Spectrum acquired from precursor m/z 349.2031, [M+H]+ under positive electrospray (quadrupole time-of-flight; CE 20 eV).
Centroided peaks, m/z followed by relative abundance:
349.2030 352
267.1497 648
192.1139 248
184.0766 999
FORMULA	C21H24N4O
RDBE	12
SMILES	Cc1cnn(CC2CCCN2C(=O)c2cccn2Cc2ccccc2)c1
